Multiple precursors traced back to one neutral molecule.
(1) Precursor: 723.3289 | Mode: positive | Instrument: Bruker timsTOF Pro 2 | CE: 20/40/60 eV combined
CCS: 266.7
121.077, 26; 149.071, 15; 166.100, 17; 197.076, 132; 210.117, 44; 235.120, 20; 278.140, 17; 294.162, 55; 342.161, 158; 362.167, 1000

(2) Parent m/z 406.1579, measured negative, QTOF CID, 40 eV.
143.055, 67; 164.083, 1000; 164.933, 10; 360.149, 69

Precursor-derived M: 361.1608 from 723.3289 as [2M+H]+; 361.1597 from 406.1579 as [M+HCOO]-.
{"formula": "C19H21F2N3O2", "fragments": "from the [2M+H]+ precursor, 362.167 C19H22F2N3O2+, 342.161 C19H21FN3O2+", "smiles": "C(=O)(NC1CCCc2cc(OC(F)F)ccc21)C1CC1c1cnn(C)c1"}
